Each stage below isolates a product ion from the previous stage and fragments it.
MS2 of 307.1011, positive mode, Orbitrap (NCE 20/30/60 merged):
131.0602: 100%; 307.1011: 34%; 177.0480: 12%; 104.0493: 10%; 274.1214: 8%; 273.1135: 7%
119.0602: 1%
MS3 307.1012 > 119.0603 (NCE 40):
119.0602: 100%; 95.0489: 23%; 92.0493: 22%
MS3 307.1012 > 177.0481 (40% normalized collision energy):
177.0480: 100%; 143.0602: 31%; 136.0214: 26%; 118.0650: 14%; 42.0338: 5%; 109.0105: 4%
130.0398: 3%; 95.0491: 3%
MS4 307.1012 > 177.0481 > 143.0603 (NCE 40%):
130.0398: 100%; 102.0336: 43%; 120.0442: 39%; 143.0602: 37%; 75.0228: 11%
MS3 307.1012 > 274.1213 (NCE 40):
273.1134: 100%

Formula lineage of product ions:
C17H15N4S+ -(C10H8N2S)-> C7H7N2+
C17H15N4S+ -(C8H6N2)-> C9H9N2S+ -(H2S)-> C9H7N2+
C17H15N4S+ -(HS)-> C17H14N4+
Adduct	[M+H]+
Formula	C17H14N4S
Smiles	Cc1nc(SCc2nc3ccccc3[nH]2)c2ccccc2n1
Name	4-(1H-Benzoimidazol-2-ylmethylsulfanyl)-2-methyl-quinazoline
